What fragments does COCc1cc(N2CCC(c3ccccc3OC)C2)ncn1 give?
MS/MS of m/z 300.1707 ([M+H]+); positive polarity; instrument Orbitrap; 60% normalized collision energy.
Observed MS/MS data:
major (> 30 %): m/z 91.0544 [C7H7+]	93.0449 [C5H5N2+]	106.0528 [C6H6N2+]	121.0641	133.0639	139.0744	152.0824 [C7H10N3O+]
moderate (5–30 %): m/z 107.0606 [C6H7N2+]	119.0608 [C7H7N2+]	131.0861 [C10H11+]	134.0716 [C7H8N3+]
